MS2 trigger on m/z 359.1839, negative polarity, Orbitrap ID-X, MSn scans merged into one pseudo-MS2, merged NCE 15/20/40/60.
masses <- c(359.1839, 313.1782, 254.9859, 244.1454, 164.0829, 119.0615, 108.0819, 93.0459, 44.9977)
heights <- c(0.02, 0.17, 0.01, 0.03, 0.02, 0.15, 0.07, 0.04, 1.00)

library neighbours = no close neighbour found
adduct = [M+HCOO]-
candidate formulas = C18H25F3O (-0.2 ppm), C8H24ClFN10 (-0.3 ppm), C16H22N6O (+0.6 ppm), C12H27FN2O6 (+1.2 ppm), C14H27N4O2P (-4.7 ppm); 11 CHNOPSFCl formulas within 5 ppm
formula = C16H22N6O
fragments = 313.1782 C16H21N6O-, 119.0615 C7H7N2-, 108.0819 C7H10N-, 93.0459 C5H5N2-
smiles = O=C(C1CCc2cn[nH]c2C1)N1CCCC(Cn2ccnn2)C1
